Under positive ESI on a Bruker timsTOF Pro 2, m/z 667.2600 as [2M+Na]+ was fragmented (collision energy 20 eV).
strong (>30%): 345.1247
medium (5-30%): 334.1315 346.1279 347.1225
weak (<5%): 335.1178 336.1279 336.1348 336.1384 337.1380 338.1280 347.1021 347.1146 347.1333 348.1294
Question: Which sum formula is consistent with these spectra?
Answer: C16H22N2O3S
